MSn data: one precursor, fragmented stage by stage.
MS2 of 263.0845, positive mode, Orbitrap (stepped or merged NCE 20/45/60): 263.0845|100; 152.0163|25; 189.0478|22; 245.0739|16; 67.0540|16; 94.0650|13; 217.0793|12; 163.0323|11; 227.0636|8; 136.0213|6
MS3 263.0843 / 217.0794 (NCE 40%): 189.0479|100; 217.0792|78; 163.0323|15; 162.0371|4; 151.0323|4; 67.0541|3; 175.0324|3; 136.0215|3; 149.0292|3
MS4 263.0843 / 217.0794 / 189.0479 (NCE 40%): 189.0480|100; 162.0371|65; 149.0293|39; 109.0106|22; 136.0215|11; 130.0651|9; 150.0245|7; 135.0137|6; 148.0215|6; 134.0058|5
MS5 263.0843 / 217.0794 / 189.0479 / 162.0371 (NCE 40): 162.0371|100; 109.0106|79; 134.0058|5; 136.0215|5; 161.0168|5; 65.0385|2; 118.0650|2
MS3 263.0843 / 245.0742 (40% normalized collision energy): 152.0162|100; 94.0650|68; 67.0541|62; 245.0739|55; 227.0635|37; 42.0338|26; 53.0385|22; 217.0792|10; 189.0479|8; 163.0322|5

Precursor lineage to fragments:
C13H15N2O2S+, minus CH2O2 gives C12H13N2S+, minus C2H4 gives C10H9N2S+, minus CHN gives C9H8NS+
C13H15N2O2S+, minus H2O gives C13H13N2OS+
adduct	[M+H]+
formula	C13H14N2O2S
smiles	O=C(O)C1CCCN(c2nc3ccccc3s2)C1
